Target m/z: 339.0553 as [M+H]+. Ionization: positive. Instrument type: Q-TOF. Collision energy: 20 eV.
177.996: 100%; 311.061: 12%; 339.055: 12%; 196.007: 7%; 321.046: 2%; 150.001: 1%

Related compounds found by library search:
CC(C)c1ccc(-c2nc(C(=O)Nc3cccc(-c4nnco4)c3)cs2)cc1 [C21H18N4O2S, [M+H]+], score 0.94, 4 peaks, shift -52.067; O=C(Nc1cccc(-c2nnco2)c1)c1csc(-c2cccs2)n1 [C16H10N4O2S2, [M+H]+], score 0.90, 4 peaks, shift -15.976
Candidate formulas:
C16H10N4O3S (+2.0 ppm), C19H6F4N2 (+3.9 ppm), C8H21Cl2N4O2PS (-5.8 ppm), C14H15ClF3O2P (+8.9 ppm); 124 CHNOPSFCl formulas within 10 ppm
What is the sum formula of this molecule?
C16H10N4O3S
Write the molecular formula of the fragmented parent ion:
C16H11N4O3S+
Main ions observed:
311.061 C15H11N4O2S+, 177.996 C8H4NO2S+
Enter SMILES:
O=C(Nc1cccc(-c2nnco2)c1)c1csc(-c2ccoc2)n1
